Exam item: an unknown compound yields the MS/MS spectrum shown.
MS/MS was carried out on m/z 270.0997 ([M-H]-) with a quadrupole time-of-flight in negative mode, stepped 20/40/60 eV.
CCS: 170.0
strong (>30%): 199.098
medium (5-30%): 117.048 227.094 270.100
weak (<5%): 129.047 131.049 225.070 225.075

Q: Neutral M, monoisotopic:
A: 271.1069
Q: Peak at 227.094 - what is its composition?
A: C12H11N4O-
Q: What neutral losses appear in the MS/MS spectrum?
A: CHNO (isocyanic acid) to 227.094
Q: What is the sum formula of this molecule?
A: C13H13N5O2
Q: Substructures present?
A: amide; benzene ring
Q: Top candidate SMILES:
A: c1(-c2nc(C3CC3)n[nH]2)ccc(NC(=O)C(N)=O)cc1
